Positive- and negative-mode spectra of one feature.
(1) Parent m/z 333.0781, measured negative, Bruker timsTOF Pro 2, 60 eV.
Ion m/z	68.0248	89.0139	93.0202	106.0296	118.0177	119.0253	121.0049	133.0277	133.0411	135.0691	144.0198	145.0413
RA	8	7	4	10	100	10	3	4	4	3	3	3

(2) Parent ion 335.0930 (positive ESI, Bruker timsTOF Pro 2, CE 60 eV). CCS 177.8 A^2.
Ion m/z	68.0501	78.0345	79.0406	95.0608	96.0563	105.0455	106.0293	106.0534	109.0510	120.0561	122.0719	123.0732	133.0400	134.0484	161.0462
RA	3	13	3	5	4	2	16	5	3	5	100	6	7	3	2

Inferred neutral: 334.0854 from 333.0781 as [M-H]-; 334.0857 from 335.0930 as [M+H]+
{"formula": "C13H14N6O3S", "fragments": "from the [M-H]- precursor, 133.0411 C7H5N2O-, 119.0253 C6H3N2O-, 93.0202 C3HN4-, 89.0139 C5HN2-, 68.0248 C2H2N3-", "smiles": "Cc1noc2ncc(S(=O)(=O)NC3CCCn4ncnc43)cc12"}
